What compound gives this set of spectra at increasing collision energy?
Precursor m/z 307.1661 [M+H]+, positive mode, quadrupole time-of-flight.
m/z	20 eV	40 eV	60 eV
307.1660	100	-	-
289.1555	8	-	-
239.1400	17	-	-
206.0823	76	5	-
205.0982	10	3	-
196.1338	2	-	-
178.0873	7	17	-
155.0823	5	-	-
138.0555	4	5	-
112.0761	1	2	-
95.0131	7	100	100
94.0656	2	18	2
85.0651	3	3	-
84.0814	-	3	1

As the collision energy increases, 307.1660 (C16H23N2O4+) gives way to 95.0131 (C5H3O2+) as the dominant ion.
Chemical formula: C16H22N2O4. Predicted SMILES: O=C(NCC1CCCO1)C1CCCN(C(=O)c2ccco2)C1.
